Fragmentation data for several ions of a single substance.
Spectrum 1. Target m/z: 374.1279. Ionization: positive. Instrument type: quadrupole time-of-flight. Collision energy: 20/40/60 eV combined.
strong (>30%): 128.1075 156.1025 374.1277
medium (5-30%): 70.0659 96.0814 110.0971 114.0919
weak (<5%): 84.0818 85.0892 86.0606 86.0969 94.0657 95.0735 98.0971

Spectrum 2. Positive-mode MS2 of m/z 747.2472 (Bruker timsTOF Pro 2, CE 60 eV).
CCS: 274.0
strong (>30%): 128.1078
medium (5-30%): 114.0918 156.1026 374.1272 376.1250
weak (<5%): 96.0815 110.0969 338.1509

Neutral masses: 373.1206 from 374.1279 as [M+H]+, 373.1200 from 747.2472 as [2M+H]+.
Formula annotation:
C19H20ClN3O3
Annotate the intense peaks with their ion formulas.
from the [2M+H]+ precursor, 374.1272 C19H21ClN3O3+; 156.1026 C8H14NO2+; 128.1078 C7H14NO+; 114.0918 C6H12NO+
Q: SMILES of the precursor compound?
Cc1cc(Cl)c2c(c1)c(=O)c(C#N)cn2CC(=O)N1CC(C)OC(C)C1
Name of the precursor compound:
8-chloro-1-[2-(2,6-dimethylmorpholin-4-yl)-2-oxoethyl]-6-methyl-4-oxo-1,4-dihydroquinoline-3-carbonitrile
